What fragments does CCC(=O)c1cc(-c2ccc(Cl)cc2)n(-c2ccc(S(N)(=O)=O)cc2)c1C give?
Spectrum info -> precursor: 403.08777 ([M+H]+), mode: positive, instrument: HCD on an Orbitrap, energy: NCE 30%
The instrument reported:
mz & intensity & assignment \\
57.03325 & 100 & C3H5O+ \\
266.07346 & 12 & C17H13ClN+ \\
347.06226 & 6 & C17H16ClN2O2S+ \\
